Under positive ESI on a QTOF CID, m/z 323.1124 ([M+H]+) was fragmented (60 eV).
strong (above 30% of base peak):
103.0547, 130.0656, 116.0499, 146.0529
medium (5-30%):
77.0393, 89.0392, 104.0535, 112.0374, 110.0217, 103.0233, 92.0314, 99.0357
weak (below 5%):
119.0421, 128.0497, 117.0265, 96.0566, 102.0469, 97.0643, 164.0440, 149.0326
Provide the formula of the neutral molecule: C15H13F3N4O
Note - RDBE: 10
SMILES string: c1cc(C#N)ccc1CCC(=O)Nc1cnn(C)c1C(F)(F)F
Which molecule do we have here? 3-(4-cyanophenyl)-N-[1-methyl-5-(trifluoromethyl)-1H-pyrazol-4-yl]propanamide
